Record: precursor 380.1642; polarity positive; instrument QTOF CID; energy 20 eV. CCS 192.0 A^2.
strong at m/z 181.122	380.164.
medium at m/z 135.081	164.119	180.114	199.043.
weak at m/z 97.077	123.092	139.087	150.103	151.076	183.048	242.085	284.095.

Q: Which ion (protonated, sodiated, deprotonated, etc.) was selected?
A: [M+H]+
Q: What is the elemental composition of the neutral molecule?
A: C18H25N3O4S
Q: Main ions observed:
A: 199.043 C9H11O3S+; 180.114 C9H14N3O+; 164.119 C9H14N3+
Q: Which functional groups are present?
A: methoxy, sulfonamide, benzene ring, morpholine, pyrazole
Q: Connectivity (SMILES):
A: CCn1cc(C2CN(S(=O)(=O)c3cc(C)c(OC)cc3C)CCO2)cn1
Q: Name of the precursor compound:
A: 2-(1-ethyl-1H-pyrazol-4-yl)-4-(4-methoxy-2,5-dimethylbenzenesulfonyl)morpholine
